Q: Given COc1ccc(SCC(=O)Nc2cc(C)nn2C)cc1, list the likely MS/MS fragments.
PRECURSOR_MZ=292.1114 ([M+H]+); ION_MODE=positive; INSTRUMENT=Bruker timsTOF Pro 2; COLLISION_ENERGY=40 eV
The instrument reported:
# large (30-100%)
110.072; 112.087; 138.067
# medium (5-30%)
83.061; 95.061; 97.064; 124.087; 138.014; 152.083
# small (0-5%)
107.050; 109.065; 109.076; 139.021; 153.037
